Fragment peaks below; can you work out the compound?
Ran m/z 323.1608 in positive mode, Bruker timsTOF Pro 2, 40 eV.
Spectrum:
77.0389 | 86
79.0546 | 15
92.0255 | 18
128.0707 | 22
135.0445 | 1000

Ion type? [M+H]+. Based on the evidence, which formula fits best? C16H22N2O5. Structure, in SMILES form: COc1ccccc1C(=O)N1CCOC(CN(C)CC(=O)O)C1.
